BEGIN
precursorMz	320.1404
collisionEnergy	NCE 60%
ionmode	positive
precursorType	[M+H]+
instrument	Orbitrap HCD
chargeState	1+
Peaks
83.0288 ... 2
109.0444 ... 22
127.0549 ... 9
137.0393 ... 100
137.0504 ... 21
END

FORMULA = C16H18FN3O3
SMILES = Cc1ccc(C(=O)N2CCC(N3C(=O)CNC3=O)CC2)cc1F
